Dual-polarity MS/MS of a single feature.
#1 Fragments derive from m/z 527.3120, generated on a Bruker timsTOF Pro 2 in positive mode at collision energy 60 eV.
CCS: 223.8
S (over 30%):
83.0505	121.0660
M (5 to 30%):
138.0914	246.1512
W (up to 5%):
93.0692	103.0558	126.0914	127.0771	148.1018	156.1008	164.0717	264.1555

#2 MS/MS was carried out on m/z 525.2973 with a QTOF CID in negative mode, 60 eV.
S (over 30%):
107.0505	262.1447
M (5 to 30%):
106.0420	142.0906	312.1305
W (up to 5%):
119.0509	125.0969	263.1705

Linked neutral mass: 263.1524 from 527.3120 as [2M+H]+, 263.1523 from 525.2973 as [2M-H]-
Give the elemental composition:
C15H21NO3
Assign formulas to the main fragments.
from the [2M-H]- precursor, 262.1447 C15H20NO3-, 125.0969 C8H13O-, 107.0505 C7H7O-, 106.0420 C7H6O-
Canonical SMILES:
O1CCC(CC(=O)NCCc2cccc(O)c2)CC1
